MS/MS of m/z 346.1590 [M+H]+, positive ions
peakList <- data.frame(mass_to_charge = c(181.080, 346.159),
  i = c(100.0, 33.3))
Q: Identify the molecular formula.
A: C18H23N3O2S
Q: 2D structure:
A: COc1cc(C(=O)NCCc2csc(N3CCCC3)n2)ccc1C
Q: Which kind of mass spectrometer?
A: Bruker timsTOF Pro 2
Q: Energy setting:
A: 20 eV
Q: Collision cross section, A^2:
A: 186.5
